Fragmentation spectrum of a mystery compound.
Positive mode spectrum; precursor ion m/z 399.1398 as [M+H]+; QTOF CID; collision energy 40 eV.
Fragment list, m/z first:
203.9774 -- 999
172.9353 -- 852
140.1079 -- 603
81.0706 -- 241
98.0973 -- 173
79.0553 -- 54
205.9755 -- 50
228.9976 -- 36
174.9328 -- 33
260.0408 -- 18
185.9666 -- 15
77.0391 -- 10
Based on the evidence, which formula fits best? C17H27BrN4O2. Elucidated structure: CC(=O)NC1CCC(N(C)C(=O)c2nn(C(C)(C)C)cc2Br)CC1. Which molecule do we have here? 4-bromo-1-tert-butyl-N-(4-acetamidocyclohexyl)-N-methyl-1H-pyrazole-3-carboxamide.
